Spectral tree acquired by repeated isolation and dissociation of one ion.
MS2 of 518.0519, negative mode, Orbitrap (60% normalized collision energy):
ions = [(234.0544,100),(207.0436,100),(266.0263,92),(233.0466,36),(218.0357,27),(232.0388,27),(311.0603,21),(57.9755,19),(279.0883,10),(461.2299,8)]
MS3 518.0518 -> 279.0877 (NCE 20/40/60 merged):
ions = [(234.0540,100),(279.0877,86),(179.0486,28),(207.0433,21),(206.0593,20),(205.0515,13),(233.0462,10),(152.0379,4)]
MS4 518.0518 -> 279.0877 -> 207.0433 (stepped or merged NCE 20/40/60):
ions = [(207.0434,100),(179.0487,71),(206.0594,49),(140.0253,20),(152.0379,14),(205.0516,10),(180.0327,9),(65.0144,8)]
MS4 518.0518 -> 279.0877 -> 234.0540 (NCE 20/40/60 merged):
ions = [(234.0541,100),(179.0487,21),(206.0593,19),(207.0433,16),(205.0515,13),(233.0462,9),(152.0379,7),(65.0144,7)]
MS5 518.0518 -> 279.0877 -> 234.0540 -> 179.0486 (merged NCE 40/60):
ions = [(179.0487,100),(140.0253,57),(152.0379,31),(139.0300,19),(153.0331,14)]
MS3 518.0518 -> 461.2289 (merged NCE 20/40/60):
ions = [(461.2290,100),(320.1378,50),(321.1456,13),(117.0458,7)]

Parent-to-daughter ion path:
C25H17ClN5O2S2- -(C10H6ClNS2)-> C15H11N4O2- -(C2H5O)-> C13H6N4O- -(C2HNO)-> C11H5N3-
Adduct: [M-H]-
Formula: C25H18ClN5O2S2
Class: Organoheterocyclic compounds > Pyridines and derivatives > Phenylpyridines
Smiles: N#Cc1c(N)nc(SCc2csc(-c3ccc(Cl)cc3)n2)c(C#N)c1-c1ccc(OCCO)cc1
Name: Capadenoson
